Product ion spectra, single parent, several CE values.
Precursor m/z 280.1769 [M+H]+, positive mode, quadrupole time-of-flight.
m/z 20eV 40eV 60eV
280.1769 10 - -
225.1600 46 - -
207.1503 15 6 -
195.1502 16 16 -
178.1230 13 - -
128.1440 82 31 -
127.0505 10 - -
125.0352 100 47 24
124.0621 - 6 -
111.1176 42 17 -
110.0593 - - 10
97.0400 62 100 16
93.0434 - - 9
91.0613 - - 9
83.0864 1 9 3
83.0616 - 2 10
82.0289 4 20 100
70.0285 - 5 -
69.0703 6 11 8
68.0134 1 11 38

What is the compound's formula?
C13H21N5O2
Structure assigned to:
1-(carbamoylmethyl)-N-(2-cyclohexylethyl)-1H-1,2,3-triazole-4-carboxamide
Which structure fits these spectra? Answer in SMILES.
NC(=O)Cn1cc(C(=O)NCCC2CCCCC2)nn1
